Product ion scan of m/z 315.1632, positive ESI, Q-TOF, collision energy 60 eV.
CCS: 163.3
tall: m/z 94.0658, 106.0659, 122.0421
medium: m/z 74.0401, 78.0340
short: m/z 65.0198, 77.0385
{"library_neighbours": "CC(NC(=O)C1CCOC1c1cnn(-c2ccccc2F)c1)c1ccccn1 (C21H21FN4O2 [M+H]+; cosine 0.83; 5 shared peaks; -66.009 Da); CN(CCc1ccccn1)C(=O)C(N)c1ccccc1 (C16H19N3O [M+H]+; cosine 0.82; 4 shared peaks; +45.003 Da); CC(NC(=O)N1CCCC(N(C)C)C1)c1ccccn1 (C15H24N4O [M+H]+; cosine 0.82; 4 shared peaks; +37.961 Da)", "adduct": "[M+H]+", "formula": "C14H20F2N4O2", "fragments": "122.0421 C4H6F2NO+, 106.0659 C4H9FNO+, 78.0340 C5H4N+, 74.0401 C3H5FN+", "groups": "amide; urea; pyridine", "smiles": "CN(CCc1ccccn1)C(=O)CNC(=O)N(C)CC(F)F", "name": "2-{[(2,2-difluoroethyl)(methyl)carbamoyl]amino}-N-methyl-N-[2-(pyridin-2-yl)ethyl]acetamide"}
